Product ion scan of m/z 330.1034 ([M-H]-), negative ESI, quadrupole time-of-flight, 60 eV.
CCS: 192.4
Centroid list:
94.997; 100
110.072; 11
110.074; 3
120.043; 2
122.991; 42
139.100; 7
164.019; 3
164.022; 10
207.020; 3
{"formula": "C15H17N5O2S", "rdbe": "10", "groups": "amide, furan, thiazole", "smiles": "Cc1nc(-c2cc(C(=O)NCc3nnc(C(C)C)[nH]3)co2)cs1"}
